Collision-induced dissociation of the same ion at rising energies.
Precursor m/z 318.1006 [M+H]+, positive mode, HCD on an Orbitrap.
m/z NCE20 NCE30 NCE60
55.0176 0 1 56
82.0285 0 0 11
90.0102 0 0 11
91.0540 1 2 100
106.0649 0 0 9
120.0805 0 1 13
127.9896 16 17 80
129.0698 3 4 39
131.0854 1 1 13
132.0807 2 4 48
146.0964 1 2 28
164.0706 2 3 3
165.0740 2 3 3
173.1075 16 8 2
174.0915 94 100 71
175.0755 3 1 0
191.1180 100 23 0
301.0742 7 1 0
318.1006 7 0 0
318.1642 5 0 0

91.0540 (C7H7+) becomes the base peak at high energy, while 191.1180 (C11H15N2O+) holds that role at low energy.
Formula:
C16H16ClN3O2
Structure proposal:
O=C1CCC(NC(=O)c2cc(Cl)c[nH]2)C(c2ccccc2)N1
What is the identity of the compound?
rac-4-chloro-N-[(2R,3S)-6-oxo-2-phenylpiperidin-3-yl]-1H-pyrrole-2-carboxamide
